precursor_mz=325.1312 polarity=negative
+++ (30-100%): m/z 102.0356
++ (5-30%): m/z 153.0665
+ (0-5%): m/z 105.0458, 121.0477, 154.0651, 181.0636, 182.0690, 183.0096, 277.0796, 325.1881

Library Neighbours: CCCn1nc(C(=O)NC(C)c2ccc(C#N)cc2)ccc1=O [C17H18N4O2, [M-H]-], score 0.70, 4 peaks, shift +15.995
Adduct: [M-H]-
Formula: C17H18N4O3
Name: N-[1-(4-cyanophenyl)ethyl]-1-(2-methoxyethyl)-6-oxo-1,6-dihydropyridazine-3-carboxamide
Smiles: c1(=O)ccc(C(=O)NC(C)c2ccc(C#N)cc2)nn1CCOC
Instrument: Bruker timsTOF Pro 2
Collision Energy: 40 eV
Ccs: 184.8
